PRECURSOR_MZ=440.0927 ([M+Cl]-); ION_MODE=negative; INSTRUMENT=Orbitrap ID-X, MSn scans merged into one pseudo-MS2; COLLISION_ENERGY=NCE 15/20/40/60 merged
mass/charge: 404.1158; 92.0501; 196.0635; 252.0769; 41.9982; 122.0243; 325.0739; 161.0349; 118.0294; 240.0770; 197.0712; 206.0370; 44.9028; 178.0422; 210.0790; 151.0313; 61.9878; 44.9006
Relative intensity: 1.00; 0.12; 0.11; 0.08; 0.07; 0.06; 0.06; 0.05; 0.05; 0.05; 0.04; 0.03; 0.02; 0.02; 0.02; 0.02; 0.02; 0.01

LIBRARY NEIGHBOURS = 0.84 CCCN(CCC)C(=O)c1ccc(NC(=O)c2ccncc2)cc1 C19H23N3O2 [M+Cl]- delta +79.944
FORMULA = C23H20ClN3O2
FRAGMENTS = 404.1158 C23H19ClN3O2-, 325.0739 C18H14ClN2O2-, 252.0769 C14H10N3O2-, 240.0770 C13H10N3O2-, 161.0349 C8H5N2O2-, 118.0294 C7H4NO-, 92.0501 C6H6N-, 41.9982 CNO-
DIAGNOSTIC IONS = 41.9982 = cyanate
SMILES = O=C(NCC1(c2ccc(Cl)cc2)CC1)c1ccc(NC(=O)c2ccncc2)cc1
